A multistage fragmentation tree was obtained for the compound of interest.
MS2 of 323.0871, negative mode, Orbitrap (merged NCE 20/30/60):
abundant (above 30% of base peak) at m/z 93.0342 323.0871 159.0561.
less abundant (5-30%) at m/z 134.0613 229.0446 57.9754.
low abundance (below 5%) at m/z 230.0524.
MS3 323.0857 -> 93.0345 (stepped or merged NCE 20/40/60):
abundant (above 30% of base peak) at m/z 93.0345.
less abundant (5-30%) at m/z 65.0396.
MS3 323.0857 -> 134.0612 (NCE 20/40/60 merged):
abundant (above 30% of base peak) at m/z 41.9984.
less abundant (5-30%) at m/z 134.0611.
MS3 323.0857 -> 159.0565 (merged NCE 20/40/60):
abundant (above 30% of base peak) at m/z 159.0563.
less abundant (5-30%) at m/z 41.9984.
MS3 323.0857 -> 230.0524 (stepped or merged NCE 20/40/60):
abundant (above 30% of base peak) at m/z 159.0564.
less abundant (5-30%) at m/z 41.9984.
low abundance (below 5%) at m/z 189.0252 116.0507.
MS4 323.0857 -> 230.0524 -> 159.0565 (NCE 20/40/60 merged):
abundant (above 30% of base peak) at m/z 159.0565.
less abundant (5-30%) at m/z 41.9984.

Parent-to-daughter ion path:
C18H15N2O2S- -(C12H10N2OS)-> C6H5O-
C18H15N2O2S- -(C10H7NOS)-> C8H8NO-
C18H15N2O2S- -(C6H5O)-> C12H10N2OS-
What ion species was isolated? [M-H]-. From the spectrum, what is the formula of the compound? C18H16N2O2S. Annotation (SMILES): Cc1ccc(C(=O)Nc2nc(COc3ccccc3)cs2)cc1. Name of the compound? 4-methyl-N-[4-(phenoxymethyl)-1,3-thiazol-2-yl]benzamide.
